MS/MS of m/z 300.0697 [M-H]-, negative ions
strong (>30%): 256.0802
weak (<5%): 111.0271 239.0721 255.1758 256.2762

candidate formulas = C16H15NO3S (-1.0 ppm), C9H9F6N5 (+2.5 ppm), C10H21Cl2N3OS (-4.2 ppm), C13H16FNO4S (-4.8 ppm), C14H12FN5S (-9.2 ppm); 45 CHNOPSFCl formulas within 10 ppm
formula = C16H15NO3S
rdbe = 10
smiles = Cc1cc(C(=O)N2CC(C(=O)O)c3ccccc32)c(C)s1
name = 1-(2,5-dimethylthiophene-3-carbonyl)-2,3-dihydro-1H-indole-3-carboxylic acid
instrument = Bruker timsTOF Pro 2
collision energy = 20 eV
ccs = 198.0
